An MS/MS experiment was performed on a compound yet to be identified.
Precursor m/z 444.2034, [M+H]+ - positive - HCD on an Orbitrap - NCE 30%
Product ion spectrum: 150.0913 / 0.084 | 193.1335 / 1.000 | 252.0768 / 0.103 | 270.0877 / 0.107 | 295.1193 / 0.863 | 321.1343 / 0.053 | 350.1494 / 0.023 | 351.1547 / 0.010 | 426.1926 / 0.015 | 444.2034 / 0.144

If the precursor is [M+H]+, then M = 444.2034 - 1.0073 = 443.1961 Da.
Exam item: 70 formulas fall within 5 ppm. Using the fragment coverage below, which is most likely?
C25H25N5O3 +0.9 ppm, 100%
C22H26FN5O4 -1.7 ppm, 100%
C20H26ClN9O +2.8 ppm, 100%
Tied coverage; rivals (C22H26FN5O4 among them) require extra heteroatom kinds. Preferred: C25H25N5O3, +0.9 ppm, RDBE 16.
Fragment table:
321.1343 C18H17N4O2+, loss of C7H9NO
295.1193 C16H15N4O2+, loss of C9H11NO
252.0768 C14H10N3O2+, loss of C11H16N2O
193.1335 C11H17N2O+, loss of C14H9N3O2
150.0913 C9H12NO+, loss of C16H14N4O2
Substructure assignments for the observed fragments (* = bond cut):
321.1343 *CCN(CC*)C(=O)c1c[nH]c2c(c(C)nn2-c2ccccc2)c1=O
252.0768 *C(=O)c1c[nH]c2c(c(C)nn2-c2ccccc2)c1=O
193.1335 *N1CCN(c2ccccc2OC)CC1
Best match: COc1ccccc1N1CCN(C(=O)c2c[nH]c3c(c(C)nn3-c3ccccc3)c2=O)CC1 [C25H25N5O3]
